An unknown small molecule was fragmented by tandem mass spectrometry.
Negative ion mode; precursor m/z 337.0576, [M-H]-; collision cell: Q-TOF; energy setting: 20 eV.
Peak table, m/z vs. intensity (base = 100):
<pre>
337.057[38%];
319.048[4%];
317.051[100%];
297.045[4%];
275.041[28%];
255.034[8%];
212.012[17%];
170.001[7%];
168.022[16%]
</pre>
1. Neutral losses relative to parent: FH (hydrogen fluoride) to 317.051
2. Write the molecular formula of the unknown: C13H14ClF3N2O3
3. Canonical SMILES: CC(=O)Nc1ccc(Cl)c(C(=O)N(CCO)CC(F)(F)F)c1
